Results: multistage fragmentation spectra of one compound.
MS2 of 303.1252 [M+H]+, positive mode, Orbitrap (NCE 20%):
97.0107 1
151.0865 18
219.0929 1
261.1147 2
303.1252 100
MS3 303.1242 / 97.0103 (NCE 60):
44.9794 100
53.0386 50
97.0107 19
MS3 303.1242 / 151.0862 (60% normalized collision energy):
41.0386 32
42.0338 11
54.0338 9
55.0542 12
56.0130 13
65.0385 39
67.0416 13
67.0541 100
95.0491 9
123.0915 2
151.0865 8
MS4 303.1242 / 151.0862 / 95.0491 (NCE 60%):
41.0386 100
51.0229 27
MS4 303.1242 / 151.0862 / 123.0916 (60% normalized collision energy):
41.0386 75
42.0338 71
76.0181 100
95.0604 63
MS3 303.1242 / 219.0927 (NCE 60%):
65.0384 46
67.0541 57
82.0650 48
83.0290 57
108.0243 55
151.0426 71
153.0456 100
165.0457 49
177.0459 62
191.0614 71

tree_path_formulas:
C15H16FN4O2+, minus C7H5FN2O gives C8H11N2O+, minus C2H4N2 gives C6H7O+
C15H16FN4O2+, minus C7H5FN2O gives C8H11N2O+, minus CO gives C7H11N2+
C15H16FN4O2+, minus C3H4N2O gives C12H12FN2O+
1. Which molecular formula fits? C15H15FN4O2
2. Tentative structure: n1c(N2CCCC(c3nnc(C)o3)C2)oc2cc(F)ccc12
